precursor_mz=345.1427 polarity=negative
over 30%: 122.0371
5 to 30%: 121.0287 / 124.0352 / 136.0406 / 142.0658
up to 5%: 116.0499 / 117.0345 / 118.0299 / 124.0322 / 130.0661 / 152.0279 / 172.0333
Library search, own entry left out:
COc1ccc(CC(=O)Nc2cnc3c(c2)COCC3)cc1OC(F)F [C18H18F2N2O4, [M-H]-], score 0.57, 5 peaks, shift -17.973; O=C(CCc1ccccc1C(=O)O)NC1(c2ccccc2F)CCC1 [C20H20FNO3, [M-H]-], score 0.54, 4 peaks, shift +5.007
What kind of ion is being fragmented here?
[M-H]-
What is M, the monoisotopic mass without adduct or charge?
346.1493
What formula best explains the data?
C19H20F2N2O2
Ion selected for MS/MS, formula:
C19H19F2N2O2-
Assign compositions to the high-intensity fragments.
142.0658 C10H8N-, 122.0371 C7H6O2-, 121.0287 C7H5O2-
Give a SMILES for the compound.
COc1cc(CNCCc2c[nH]c3ccccc23)ccc1OC(F)F
Instrument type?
Bruker timsTOF Pro 2
Which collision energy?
60 eV
Collision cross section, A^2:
175.5
